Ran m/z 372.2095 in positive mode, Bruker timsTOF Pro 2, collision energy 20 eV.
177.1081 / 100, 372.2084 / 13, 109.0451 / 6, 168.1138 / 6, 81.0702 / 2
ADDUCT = [M+H]+
FORMULA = C21H26FN3O2
FRAGMENTS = 177.1081 C12H14F+, 109.0451 C7H6F+
DIAGNOSTIC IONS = 109.0451 = fluorobenzyl
SMILES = Cc1noc(C2CCN(C(=O)C3(c4cccc(F)c4)CCCCC3)CC2)n1
